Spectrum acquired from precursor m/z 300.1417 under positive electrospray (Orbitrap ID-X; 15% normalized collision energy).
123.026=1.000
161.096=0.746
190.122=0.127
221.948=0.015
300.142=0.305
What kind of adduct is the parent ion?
[M+H-H2O]+
Give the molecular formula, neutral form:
C18H23NO2S
Write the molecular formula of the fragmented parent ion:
C18H22NOS+
Detected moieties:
amide; alcohol; benzene ring; thiophene
Structure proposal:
CC(C)(C)c1ccc(C(=O)NCCC(O)c2cccs2)cc1
